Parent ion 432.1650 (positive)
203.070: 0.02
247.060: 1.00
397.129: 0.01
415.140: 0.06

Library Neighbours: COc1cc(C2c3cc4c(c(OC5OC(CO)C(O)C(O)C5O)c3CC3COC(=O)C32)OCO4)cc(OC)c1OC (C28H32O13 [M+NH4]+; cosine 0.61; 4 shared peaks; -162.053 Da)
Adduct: [M+NH4]+
Formula: C22H22O8
Precursor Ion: C22H26NO8+
Class: Lignan lactones
Np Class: Shikimates and Phenylpropanoids / Lignans / Arylnaphthalene and aryltetralin lignans
Groups: lactone; phenol; methoxy; benzene ring
Smiles: COc1cc(C2c3cc4c(c(O)c3CC3COC(=O)C32)OCO4)cc(OC)c1OC
Name: beta-Peltatin
Instrument: Orbitrap ID-X
Collision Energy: NCE 15
